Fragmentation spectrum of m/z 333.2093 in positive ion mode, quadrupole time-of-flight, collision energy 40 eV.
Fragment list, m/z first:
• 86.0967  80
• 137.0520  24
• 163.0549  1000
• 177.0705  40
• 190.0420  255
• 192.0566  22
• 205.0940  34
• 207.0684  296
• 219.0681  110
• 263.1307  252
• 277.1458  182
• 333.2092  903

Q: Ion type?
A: [M+H]+
Q: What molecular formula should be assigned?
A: C18H25FN4O
Q: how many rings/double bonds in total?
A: 8
Q: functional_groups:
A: amide, benzene ring, aryl fluoride
Q: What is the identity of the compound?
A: N-(2,2-dimethylpropyl)-3-fluoro-N-(2-methylpropyl)-4-(1H-1,2,4-triazol-1-yl)benzamide
Q: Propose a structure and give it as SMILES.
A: CC(C)CN(CC(C)(C)C)C(=O)c1ccc(-n2cncn2)c(F)c1
